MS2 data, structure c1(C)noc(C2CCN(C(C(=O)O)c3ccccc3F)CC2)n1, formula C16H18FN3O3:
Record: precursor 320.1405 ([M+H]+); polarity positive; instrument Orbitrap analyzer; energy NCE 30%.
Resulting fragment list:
82.0650, 11 C5H8N+;
97.0448, 5 C6H6F+;
112.0756, 8 C6H10NO+;
125.0396, 46 C7H6FO+;
133.0284, 3 C8H5O2+;
153.0345, 65 C8H6FO2+;
166.0977, 5 C8H12N3O+;
168.1131, 54 C8H14N3O+;
186.0659, 2 C10H8N3O+;
218.0975, 2 C13H13FNO+;
236.1082, 2 C13H15FNO2+;
264.1031, 5;
274.1352, 100 C15H17FN3O+;
320.1405, 40 C16H19FN3O3+
